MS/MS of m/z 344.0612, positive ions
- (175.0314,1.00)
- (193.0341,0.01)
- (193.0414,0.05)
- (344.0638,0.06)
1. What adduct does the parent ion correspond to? [M+H]+
2. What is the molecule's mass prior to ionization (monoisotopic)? 343.0535
3. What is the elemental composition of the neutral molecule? C14H12ClF2N3O3
4. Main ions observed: 175.0314 C6H5F2N2O2+
5. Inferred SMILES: Cn1nc(C(=O)N2CCOc3c(Cl)cccc32)cc1OC(F)F
6. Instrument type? Bruker timsTOF Pro 2
7. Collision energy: 20 eV
8. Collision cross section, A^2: 245.7
